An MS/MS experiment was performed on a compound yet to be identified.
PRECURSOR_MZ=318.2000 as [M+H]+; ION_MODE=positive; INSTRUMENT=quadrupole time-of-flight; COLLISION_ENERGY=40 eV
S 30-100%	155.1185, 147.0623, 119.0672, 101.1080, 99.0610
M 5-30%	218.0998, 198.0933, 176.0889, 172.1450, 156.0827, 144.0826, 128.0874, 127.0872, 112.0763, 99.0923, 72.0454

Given [M+H]+, one obtains M = 318.2000 - 1.0073 = 317.1927 Da.
16 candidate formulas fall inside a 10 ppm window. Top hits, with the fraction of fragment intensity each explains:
C10H23N9O3 +1.1 ppm, 63%
C15H28FN3OS -3.1 ppm, 71%
C15H25F2N3O2 +3.9 ppm, 98%
C14H27N3O5 -7.4 ppm, 50%
C18H24FN3O +7.5 ppm, 71%
Alternative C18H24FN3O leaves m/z 119.0672 unexplained; C15H25F2N3O2 annotates it as C6H9F2+.
Best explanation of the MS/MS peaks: C15H25F2N3O2 (+3.9 ppm, RDBE 4).
Consistent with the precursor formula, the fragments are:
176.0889 C8H12F2NO+, loss of C7H14N2O
155.1185 C8H15N2O+, loss of C7H11F2NO
147.0623 C7H9F2O+, loss of C8H17N3O
119.0672 C6H9F2+, loss of C9H17N3O2
112.0763 C6H10NO+, loss of C9H16F2N2O
101.1080 C5H13N2+, loss of C10H13F2NO2
99.0610 C6H8F+, loss of C9H18FN3O2
Candidate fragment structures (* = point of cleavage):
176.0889 *CNC(=O)C1CCCC(F)(F)C1
155.1185 *CCC(=O)N1CCN(C)CC1
147.0623 *C(=O)C1CCCC(F)(F)C1
119.0672 *C1CCCC(F)(F)C1
On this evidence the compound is 3,3-difluoro-N-[3-(4-methylpiperazin-1-yl)-3-oxopropyl]cyclohexane-1-carboxamide (C15H25F2N3O2), SMILES CN1CCN(C(=O)CCNC(=O)C2CCCC(F)(F)C2)CC1.
